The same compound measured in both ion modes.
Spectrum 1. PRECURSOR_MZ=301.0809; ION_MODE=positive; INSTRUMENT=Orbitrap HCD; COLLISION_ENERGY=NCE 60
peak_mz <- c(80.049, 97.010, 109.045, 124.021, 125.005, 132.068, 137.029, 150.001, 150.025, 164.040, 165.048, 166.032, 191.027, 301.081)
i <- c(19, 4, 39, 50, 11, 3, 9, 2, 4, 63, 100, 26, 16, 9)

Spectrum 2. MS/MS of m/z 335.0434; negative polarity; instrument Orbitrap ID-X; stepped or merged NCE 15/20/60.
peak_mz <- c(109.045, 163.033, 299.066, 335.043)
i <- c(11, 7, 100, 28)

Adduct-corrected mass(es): 300.0736 from 301.0809 as [M+H]+; 300.0740 from 335.0434 as [M+Cl]-.
FORMULA: C16H13FN2OS
FRAGMENTS: from the [M+H]+ precursor, 191.027 C9H7N2OS+; 165.048 C8H9N2S+; 164.040 C8H8N2S+; 150.025 C7H6N2S+; 109.045 C7H6F+
SMILES: Cc1nc2ccc(NC(=O)Cc3ccc(F)cc3)cc2s1
